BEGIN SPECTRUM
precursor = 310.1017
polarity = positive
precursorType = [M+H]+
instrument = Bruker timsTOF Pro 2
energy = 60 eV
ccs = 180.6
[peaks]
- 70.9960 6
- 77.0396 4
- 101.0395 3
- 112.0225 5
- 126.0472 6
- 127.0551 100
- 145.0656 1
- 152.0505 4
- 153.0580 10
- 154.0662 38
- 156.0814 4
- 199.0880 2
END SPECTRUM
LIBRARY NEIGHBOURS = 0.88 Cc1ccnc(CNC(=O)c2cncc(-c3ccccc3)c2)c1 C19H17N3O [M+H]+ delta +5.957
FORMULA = C17H15N3OS
SMILES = Cc1nc(CNC(=O)c2cncc(-c3ccccc3)c2)cs1
